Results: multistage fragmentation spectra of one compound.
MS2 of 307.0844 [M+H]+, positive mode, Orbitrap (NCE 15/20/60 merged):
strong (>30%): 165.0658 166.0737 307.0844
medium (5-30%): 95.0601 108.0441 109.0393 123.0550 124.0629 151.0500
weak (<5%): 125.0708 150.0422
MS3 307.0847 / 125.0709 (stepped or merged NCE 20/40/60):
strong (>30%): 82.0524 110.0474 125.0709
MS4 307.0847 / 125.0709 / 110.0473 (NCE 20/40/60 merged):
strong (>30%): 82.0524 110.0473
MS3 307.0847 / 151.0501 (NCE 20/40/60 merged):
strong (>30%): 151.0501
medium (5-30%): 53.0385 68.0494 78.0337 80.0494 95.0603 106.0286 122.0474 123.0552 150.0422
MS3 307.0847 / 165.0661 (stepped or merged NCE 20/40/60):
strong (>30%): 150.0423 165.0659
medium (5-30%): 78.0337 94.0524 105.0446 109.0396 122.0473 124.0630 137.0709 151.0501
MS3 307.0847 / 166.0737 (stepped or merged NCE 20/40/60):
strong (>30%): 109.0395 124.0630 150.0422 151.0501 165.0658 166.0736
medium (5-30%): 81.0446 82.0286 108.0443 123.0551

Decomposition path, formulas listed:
C15H16ClN2O3+, minus C9H7ClO2 gives C6H9N2O+, minus CH3 gives C5H6N2O+
C15H16ClN2O3+, minus C8H9ClO gives C7H7N2O2+
C15H16ClN2O3+, minus C7H7ClO gives C8H9N2O2+
C15H16ClN2O3+, minus C7H6ClO gives C8H10N2O2+
Write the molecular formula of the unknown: C15H15ClN2O3. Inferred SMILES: COc1ccc(NC(=O)COc2ccc(Cl)cc2C)cn1.
